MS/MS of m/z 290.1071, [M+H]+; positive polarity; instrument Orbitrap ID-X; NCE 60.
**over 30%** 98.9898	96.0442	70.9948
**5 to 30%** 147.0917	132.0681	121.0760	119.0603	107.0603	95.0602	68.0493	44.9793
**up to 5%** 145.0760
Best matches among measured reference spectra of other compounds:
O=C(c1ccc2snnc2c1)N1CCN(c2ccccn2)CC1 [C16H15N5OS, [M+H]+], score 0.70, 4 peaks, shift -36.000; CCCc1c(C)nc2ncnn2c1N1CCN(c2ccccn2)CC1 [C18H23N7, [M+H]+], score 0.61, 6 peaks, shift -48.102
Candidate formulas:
C13H15N5OS (+0.3 ppm), C14H21Cl2NO (-0.7 ppm), C8H18F2N3O4P (-1.6 ppm), C7H18Cl2FN7 (+4.7 ppm); 18 CHNOPSFCl formulas within 5 ppm
Neutral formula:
C13H15N5OS
Translate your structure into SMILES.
C1CN(c2ccccn2)CCN1C(=O)c1snnc1C
